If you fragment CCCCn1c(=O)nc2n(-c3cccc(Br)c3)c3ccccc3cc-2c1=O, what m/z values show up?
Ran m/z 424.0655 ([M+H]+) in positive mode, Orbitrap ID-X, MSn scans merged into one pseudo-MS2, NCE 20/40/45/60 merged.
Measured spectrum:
M, 5–30 %: 246.0620; 245.0589; 182.9552; 67.0289; 190.0650; 217.0760; 153.0446
S, > 30 %: 324.9968; 424.0657 [C21H19BrN3O2+]; 368.0025 [C17H11BrN3O2+]; 218.0837; 245.0706
